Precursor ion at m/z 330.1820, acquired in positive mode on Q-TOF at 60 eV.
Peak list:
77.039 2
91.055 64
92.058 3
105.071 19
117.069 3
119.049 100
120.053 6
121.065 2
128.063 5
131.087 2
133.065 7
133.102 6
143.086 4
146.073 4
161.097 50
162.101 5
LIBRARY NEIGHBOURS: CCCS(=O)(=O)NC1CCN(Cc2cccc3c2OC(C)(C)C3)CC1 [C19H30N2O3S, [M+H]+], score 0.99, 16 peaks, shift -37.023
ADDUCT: [M+H]+
NEUTRAL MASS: 329.1739
CANDIDATE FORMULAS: C11H29ClN5O2P (0.0 ppm), C13H26F3N3OS (-0.4 ppm), C18H23N3O3 (+2.4 ppm), C14H29ClFNO4 (-6.7 ppm), C16H22F3N3O (+9.8 ppm); 36 CHNOPSFCl formulas within 10 ppm
FORMULA: C18H23N3O3
DIAGNOSTIC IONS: 91.055 = benzyl/tropylium; 77.039 = phenyl
SMILES: Cc1nnc(C2CC(O)CN2Cc2cccc3c2OC(C)(C)C3)o1
